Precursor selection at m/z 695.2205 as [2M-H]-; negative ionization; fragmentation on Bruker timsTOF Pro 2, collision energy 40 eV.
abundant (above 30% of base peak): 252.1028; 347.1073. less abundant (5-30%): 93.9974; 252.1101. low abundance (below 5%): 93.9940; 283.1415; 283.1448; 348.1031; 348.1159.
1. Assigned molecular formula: C17H20N2O4S
2. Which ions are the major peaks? 347.1073 C17H19N2O4S-; 252.1028 C16H14NO2-; 93.9974 CH4NO2S-
3. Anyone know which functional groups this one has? amide, sulfonamide, benzene ring, furan
4. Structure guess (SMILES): c1ccc(C2(CNC(=O)c3cc(S(=O)(=O)NC)oc3C)CC2)cc1
